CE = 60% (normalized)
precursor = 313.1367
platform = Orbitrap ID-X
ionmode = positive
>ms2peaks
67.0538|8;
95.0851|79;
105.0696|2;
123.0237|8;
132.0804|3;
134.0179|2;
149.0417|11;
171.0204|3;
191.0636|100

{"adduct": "[M+H]+", "precursor_ion": "C18H21N2OS+", "formula": "C18H20N2OS", "rdbe": "10", "groups": "amide, benzene ring, thiazole", "smiles": "Cc1sc(NC(=O)C2CC3CCC2C3)nc1-c1ccccc1", "name": "N-(5-methyl-4-phenyl-1,3-thiazol-2-yl)bicyclo[2.2.1]heptane-2-carboxamide"}
